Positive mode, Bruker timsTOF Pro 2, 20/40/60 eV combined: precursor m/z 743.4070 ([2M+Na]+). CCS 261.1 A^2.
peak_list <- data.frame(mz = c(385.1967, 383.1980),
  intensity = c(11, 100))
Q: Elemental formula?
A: C17H32N2O4S
